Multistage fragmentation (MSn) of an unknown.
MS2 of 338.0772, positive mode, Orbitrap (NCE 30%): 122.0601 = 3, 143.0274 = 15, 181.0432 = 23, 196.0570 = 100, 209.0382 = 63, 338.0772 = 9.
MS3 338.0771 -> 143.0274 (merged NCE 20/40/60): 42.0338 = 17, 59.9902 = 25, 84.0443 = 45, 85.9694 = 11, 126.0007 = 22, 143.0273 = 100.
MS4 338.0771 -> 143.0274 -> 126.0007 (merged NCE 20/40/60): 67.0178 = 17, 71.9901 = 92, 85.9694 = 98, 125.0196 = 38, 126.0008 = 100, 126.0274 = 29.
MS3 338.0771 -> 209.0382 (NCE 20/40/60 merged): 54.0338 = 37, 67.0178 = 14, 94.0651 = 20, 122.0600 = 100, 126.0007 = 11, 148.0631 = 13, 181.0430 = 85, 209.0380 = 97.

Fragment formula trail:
C15H14F2N3O2S+ -(C10H7F2NO)-> C5H7N2OS+ -(H3N)-> C5H4NOS+
C15H14F2N3O2S+ -(C6H5F2N)-> C9H9N2O2S+
{"adduct": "[M+H]+", "formula": "C15H13F2N3O2S", "smiles": "Cc1cc(=O)n2c(n1)SCC2CC(=O)Nc1ccc(F)c(F)c1"}
